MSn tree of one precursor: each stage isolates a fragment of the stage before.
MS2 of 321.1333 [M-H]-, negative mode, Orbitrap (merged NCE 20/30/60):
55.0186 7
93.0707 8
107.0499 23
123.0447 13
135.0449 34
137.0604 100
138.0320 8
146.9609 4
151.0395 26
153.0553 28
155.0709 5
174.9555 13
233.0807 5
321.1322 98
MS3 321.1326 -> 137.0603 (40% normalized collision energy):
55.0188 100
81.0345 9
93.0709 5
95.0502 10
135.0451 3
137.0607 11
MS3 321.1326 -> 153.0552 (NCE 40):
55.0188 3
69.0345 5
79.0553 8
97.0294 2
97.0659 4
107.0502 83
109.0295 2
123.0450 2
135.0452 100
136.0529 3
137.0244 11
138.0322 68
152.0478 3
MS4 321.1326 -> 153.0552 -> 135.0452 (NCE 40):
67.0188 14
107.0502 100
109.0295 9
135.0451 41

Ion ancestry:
C17H21O6- -(C9H12O4)-> C8H9O2-
C17H21O6- -(C9H12O3)-> C8H9O3- -(H2O)-> C8H7O2-
Formula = C17H22O6
Class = Benzenoids > Benzene and substituted derivatives > Xylenes
Name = 4,6-dihydroxy-3-(3-hydroxy-2,5-dimethylphenoxy)-5-methoxy-2,5-dimethylcyclohex-2-en-1-one
Smiles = COC1(C)C(O)C(=O)C(C)=C(Oc2cc(C)cc(O)c2C)C1O
